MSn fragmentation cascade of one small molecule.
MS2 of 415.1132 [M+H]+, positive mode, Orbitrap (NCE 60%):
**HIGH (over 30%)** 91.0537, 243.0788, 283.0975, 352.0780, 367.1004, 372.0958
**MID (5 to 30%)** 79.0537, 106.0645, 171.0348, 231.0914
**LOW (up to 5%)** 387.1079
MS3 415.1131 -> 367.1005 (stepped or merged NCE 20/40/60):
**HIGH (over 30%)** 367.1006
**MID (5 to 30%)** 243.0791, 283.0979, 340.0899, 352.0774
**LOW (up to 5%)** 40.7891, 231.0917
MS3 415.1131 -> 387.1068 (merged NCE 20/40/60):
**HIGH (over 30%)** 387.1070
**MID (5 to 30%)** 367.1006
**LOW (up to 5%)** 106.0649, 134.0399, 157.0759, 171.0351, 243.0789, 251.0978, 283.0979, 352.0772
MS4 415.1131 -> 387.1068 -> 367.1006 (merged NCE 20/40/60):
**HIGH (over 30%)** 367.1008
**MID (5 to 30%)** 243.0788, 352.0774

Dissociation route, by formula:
C22H16FN6S+ -(FHN2)-> C22H15N4S+
C22H16FN6S+ -(N2)-> C22H16FN4S+ -(FH)-> C22H15N4S+
Question: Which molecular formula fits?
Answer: C22H15FN6S
Question: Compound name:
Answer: 4-(2-fluorophenyl)-5-[1-(4-methylphenyl)-1H-tetraazol-5-yl]-2-(2-thienyl)pyrimidine
Question: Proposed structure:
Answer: Cc1ccc(-n2nnnc2-c2cnc(-c3cccs3)nc2-c2ccccc2F)cc1
